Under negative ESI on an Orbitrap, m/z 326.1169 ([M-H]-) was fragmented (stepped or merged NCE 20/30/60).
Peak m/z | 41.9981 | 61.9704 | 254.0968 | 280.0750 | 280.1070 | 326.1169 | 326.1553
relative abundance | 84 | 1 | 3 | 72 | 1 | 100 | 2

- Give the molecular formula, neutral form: C14H21N3O4S
- Compute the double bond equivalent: 6
- Present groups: sulfonamide, carbamate, pyridine
- Identify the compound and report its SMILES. CCOC(=O)NS(=O)(=O)c1cnccc1NC1CCCCC1
